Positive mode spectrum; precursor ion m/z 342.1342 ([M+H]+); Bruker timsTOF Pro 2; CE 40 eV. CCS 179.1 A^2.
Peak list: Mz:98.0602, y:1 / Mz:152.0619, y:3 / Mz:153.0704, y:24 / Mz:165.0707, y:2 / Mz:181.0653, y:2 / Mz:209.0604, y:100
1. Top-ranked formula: C19H19NO5
2. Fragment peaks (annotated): 209.0604 C14H9O2+, 153.0704 C12H9+
3. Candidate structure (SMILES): c1(C(=O)N2CC(O)C(O)C(O)C2)oc2c(ccc3ccccc32)c1C
4. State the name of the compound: (3R,4s,5S)-1-{3-methylnaphtho[1,2-b]furan-2-carbonyl}piperidine-3,4,5-triol
